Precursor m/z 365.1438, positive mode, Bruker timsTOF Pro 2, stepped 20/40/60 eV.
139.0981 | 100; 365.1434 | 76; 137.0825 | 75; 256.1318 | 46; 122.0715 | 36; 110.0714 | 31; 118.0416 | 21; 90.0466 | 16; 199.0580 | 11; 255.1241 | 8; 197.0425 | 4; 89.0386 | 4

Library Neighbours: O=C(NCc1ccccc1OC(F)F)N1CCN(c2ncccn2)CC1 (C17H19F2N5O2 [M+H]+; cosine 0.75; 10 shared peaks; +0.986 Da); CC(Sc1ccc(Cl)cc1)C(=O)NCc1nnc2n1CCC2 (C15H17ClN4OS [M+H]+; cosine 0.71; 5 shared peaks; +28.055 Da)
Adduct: [M+H]+
Candidate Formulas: C20H20N4OS (+2.0 ppm), C12H24N6O3S2 (+3.8 ppm), C17H24N4OS2 (-7.2 ppm), C11H19F2N8O2P (+7.9 ppm), C10H24N2O12 (+9.9 ppm); 102 CHNOPSFCl formulas within 10 ppm
Formula: C20H20N4OS
Fragments: 256.1318 C14H16N4O+, 139.0981 C6H11N4+, 137.0825 C6H9N4+, 122.0715 C6H8N3+, 110.0714 C5H8N3+
Rdbe: 13
Groups: amide; thioether; benzene ring
Smiles: O=C(NCc1nnc2n1CCC2)C(Sc1ccccc1)c1ccccc1
Name: 2-phenyl-2-(phenylsulfanyl)-N-({5H,6H,7H-pyrrolo[2,1-c][1,2,4]triazol-3-yl}methyl)acetamide
